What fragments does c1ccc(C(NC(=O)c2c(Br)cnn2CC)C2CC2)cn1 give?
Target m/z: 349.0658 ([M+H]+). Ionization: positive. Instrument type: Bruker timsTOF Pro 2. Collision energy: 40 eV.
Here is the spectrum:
130.066[100] 132.081[92] 117.058[90] 172.935[81] 200.967[72] 349.067[19] 107.061[18] 175.087[15] 115.055[13] 80.050[11] 149.108[10] 321.035[7] 146.956[6] 189.961[6] 105.070[4]
CCS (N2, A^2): 178.3
